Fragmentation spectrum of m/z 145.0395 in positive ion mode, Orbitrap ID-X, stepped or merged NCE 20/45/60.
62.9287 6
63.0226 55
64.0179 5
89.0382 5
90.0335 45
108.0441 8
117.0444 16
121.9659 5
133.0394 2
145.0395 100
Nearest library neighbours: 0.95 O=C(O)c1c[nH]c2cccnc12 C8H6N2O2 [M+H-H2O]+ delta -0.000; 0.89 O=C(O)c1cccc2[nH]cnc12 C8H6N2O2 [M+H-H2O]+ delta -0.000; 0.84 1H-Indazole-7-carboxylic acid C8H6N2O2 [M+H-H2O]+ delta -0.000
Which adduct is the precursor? [M+H-H2O]+
Candidate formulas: C8H6N2O2 (-0.9 ppm)
Which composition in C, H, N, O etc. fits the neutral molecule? C8H6N2O2
Major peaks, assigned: 117.0444 C7H5N2+
Best-matching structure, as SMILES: O=C(O)c1ccc2cccnn12
